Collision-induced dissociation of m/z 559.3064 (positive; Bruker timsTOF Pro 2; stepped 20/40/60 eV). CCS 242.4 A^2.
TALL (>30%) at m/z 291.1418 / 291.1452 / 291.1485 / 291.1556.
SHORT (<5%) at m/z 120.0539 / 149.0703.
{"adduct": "[2M+Na]+", "neutral_mass": "268.1576", "precursor_ion": "C34H40N4NaO2+", "fragments": "291.1452 C17H20N2NaO+; 149.0703 C8H9N2O+", "formula": "C17H20N2O", "rdbe": "9", "groups": "amide, benzene ring, pyridine", "smiles": "Cc1cc(C)cc(C(=O)NCCc2cccc(C)n2)c1"}
